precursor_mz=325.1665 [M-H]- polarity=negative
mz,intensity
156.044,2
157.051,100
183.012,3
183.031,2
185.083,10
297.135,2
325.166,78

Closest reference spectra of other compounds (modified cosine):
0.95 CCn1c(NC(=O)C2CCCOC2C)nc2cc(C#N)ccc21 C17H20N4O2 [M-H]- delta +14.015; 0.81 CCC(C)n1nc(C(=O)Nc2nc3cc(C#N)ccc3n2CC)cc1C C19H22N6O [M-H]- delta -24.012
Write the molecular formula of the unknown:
C18H22N4O2
Formula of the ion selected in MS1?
C18H21N4O2-
Fragment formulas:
185.083 C10H9N4-, 157.051 C8H5N4-
Unsaturation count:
10
What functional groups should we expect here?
amide, nitrile, benzene ring, imidazole
Structure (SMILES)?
CCn1c(NC(=O)CCC2CCOCC2)nc2cc(C#N)ccc21
Which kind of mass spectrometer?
Orbitrap ID-X
Collision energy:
NCE 20/45/60 merged
